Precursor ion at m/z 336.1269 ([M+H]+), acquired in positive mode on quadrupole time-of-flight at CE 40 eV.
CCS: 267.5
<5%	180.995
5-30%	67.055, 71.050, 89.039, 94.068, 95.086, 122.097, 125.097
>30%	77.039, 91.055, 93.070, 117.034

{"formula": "C17H21NO4S", "smiles": "C1CCC12C(OC)CC2N(C)S(=O)(=O)c1cccc2ccoc12"}
